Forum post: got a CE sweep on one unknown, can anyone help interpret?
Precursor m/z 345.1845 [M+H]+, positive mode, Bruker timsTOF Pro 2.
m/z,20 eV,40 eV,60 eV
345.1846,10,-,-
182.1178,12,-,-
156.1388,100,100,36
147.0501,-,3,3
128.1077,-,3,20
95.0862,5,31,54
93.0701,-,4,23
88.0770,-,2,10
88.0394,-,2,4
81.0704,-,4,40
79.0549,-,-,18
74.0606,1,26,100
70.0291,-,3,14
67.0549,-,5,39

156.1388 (C9H18NO+) dominates at low energy and 74.0606 (C3H8NO+) at high energy.
FRAGMENTS	182.1178 C10H16NO2+; 156.1388 C9H18NO+; 128.1077 C7H14NO+; 95.0862 C7H11+; 93.0701 C7H9+; 88.0770 C4H10NO+; 81.0704 C6H9+; 79.0549 C6H7+
FORMULA	C16H28N2O4S
SMILES	O=C(NCC1CCS(=O)(=O)CC1)N1CCOCC(C2CCC2)C1
